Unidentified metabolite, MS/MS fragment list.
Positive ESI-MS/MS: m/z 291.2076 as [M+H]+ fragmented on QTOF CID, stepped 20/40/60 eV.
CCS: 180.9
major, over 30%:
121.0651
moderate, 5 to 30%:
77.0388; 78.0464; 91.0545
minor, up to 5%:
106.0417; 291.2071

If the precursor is [M+H]+, then M = 291.2076 - 1.0073 = 290.2003 Da.
My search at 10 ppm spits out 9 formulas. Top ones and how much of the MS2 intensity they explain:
C17H26N2O2 +3.1 ppm, 100%
C12H27ClN6 +6.0 ppm, 82%
C12H24F2N6 -9.4 ppm, 87%
We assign C17H26N2O2, which fits the MS/MS peaks best (+3.1 ppm; RDBE = 6).
So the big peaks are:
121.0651 C8H9O+, loss of C9H18N2O; methoxybenzyl
91.0545 C7H7+, loss of C10H20N2O2; benzyl/tropylium
78.0464 C6H6+, loss of C11H21N2O2
77.0388 C6H5+, loss of C11H22N2O2; phenyl
Fragment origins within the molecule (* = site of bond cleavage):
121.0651 *Cc1ccc(OC)cc1
91.0545 *Cc1ccc(*)cc1
78.0464 *c1ccc(*)cc1
77.0388 *c1ccc(*)cc1
Verdict: COc1ccc(CNCCC(=O)NC2CCCCC2)cc1 (formula C17H26N2O2).
